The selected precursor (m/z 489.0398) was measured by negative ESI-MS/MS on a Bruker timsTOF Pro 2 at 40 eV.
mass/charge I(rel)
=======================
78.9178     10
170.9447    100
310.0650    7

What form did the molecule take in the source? [M+HCOO]-
Neutral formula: C19H17BrN4O4
Annotate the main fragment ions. 170.9447 C6H4BrO-; 78.9178 Br-
Translate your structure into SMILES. O=C(OC)C(CNC(=O)c1cccc(-n2cccn2)n1)Oc1ccc(Br)cc1
